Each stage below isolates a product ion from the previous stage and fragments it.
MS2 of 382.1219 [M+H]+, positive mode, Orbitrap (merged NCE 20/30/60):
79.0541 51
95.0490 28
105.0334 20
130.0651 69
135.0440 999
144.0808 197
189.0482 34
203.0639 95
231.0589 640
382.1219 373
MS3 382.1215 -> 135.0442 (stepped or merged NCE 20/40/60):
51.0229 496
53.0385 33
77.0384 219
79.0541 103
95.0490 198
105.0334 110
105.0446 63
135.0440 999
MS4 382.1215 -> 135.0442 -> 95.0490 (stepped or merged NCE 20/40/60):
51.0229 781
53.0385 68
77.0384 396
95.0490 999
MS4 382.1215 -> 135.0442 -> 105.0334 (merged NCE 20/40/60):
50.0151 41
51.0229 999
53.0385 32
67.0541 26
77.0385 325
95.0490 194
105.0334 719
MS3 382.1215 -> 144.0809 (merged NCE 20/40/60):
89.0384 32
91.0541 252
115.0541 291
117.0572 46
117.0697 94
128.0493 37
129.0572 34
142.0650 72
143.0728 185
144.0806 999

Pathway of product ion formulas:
C20H20N3O3S+ -(C12H13N3OS)-> C8H7O2+ -(C2O)-> C6H7O+
C20H20N3O3S+ -(C12H13N3OS)-> C8H7O2+ -(CH2O)-> C7H5O+
FORMULA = C20H19N3O3S
SMILES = Cc1ccccc1-n1ccnc1SCC(=O)NCc1ccc2c(c1)OCO2
